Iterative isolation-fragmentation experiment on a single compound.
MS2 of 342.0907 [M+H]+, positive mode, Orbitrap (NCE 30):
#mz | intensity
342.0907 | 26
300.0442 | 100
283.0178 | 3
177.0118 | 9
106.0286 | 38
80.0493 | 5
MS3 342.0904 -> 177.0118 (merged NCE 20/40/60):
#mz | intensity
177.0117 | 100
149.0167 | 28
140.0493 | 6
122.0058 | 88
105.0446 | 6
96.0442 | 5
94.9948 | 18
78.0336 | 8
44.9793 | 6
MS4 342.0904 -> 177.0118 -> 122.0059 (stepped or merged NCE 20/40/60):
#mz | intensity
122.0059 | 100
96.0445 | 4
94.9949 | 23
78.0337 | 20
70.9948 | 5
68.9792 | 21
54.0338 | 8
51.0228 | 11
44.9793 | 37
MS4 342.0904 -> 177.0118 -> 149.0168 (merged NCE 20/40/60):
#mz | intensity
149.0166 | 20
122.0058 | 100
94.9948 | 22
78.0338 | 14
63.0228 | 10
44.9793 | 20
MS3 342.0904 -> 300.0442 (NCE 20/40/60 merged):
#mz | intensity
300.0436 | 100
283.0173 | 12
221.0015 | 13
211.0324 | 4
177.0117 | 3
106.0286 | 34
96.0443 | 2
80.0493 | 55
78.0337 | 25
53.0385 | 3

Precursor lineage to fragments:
C17H16N3O3S+ -(C9H11NO2)-> C8H5N2OS+ -(C2HNO)-> C6H4NS+
C17H16N3O3S+ -(C9H11NO2)-> C8H5N2OS+ -(CO)-> C7H5N2S+
C17H16N3O3S+ -(C3H6)-> C14H10N3O3S+
Question: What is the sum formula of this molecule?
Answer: C17H15N3O3S
Question: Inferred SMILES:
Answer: O=C(Nc1nc2ccc(C(=O)OC(C)C)cc2s1)c1cccnc1
Question: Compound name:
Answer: isopropyl 2-[(3-pyridinylcarbonyl)amino]-1,3-benzothiazole-6-carboxylate
